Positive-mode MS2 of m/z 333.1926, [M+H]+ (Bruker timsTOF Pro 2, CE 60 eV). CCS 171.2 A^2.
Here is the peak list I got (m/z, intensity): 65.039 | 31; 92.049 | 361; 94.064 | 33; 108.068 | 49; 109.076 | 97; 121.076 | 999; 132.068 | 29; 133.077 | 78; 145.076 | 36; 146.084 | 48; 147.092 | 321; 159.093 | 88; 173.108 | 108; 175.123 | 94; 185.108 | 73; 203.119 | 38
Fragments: 175.123 C11H15N2+; 173.108 C11H13N2+; 159.093 C10H11N2+; 147.092 C9H11N2+; 133.077 C8H9N2+; 121.076 C7H9N2+; 109.076 C6H9N2+; 92.049 C6H6N+
Formula: C17H24N4O3
Rdbe: 8
Smiles: Cc1ccc(N2CCC(C(=O)N3CCOCC3C(N)=O)CC2)nc1
